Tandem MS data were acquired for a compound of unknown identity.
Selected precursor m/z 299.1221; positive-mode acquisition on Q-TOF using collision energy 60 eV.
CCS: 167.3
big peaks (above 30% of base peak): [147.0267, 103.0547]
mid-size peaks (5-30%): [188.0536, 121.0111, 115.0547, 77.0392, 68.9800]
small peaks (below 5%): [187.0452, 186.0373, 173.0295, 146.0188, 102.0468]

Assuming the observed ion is [M+H]+, M is 299.1221 - 1.0073 = 298.1148 Da.
Taking C17H18N2OS from the 36 candidates at 10 ppm (+2.8 ppm error, RDBE 10).
Fragment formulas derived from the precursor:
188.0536 C11H10NS+, loss of C6H9NO
187.0452 C11H9NS+, loss of C6H10NO
173.0295 C10H7NS+, loss of C7H12NO
77.0392 C6H5+, loss of C11H14N2OS; phenyl
68.9800 C3HS+, loss of C14H18N2O
Fragment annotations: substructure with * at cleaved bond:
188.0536 *Cc1cccc(-c2csc(C)n2)c1
187.0452 *Cc1cccc(-c2csc(C)n2)c1
173.0295 *c1cccc(-c2csc(C)n2)c1
77.0392 *c1cccc(*)c1
Solution: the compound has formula C17H18N2OS and SMILES Cc1nc(-c2cccc(CNC(=O)C3CC=CC3)c2)cs1.
